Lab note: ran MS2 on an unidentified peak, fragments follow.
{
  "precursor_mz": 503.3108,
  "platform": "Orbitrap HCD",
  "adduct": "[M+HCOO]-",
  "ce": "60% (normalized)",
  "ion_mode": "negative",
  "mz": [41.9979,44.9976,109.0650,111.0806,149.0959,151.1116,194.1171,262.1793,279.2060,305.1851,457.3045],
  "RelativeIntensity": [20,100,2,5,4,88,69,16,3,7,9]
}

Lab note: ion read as [M+HCOO]-, so M = 503.3108 - 44.9982 = 458.3126 Da.
Formula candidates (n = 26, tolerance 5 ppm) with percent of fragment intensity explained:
C20H39FN8O3 -0.7 ppm, 97%
C25H41F3N2O2 +1.3 ppm, 97%
C23H38N8O2 +1.8 ppm, 97%
C27H42N2O4 -4.1 ppm, 97%
Candidates C27H42N2O4 and C23H38N8O2 share identical fragment coverage; final call C27H42N2O4 (-4.1 ppm, RDBE 8).
Sub-formulas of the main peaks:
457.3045 C27H41N2O4-, loss of formic acid from the adduct (CH2O2)
305.1851 C17H25N2O3-, loss of C11H18O3
262.1793 C16H24NO2-, loss of C12H19NO4
194.1171 C11H16NO2-, loss of C17H27NO4
151.1116 C10H15O-, loss of C18H28N2O5
111.0806 C7H11O-, loss of C21H32N2O5
41.9979 CNO-, loss of C27H43NO5; cyanate
Formula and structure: C27H42N2O4; CC12CCC(C(=O)NCCCCCNC(=O)C34CCC(C)(C(=O)C3)C4(C)C)(CC1=O)C2(C)C
